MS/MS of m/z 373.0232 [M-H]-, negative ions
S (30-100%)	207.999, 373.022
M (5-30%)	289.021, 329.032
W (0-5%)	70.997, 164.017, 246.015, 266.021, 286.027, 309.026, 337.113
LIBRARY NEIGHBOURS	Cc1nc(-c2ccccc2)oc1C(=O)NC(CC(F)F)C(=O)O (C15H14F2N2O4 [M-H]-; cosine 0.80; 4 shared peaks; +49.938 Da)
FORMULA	C15H13ClF2N2O3S
FRAGMENTS	329.032 C14H12ClF2N2OS-, 309.026 C14H11ClFN2OS-, 289.021 C14H10ClN2OS-, 207.999 C10H7ClNS-
RDBE	9
SMILES	Cc1nc(-c2ccc(Cl)cc2)sc1C(=O)NC(CC(F)F)C(=O)O
INSTRUMENT	Bruker timsTOF Pro 2
COLLISION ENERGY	20 eV
CCS	187.0
